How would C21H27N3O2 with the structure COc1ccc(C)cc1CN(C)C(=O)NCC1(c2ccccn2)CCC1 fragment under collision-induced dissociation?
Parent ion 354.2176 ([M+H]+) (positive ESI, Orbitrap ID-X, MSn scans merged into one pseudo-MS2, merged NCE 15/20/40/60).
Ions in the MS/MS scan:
High: 105.070,117.057,118.065,135.080,146.096
Mid: 51.023,77.038,79.054,89.039,90.046,91.054,95.049,103.054,123.080,166.122,189.102
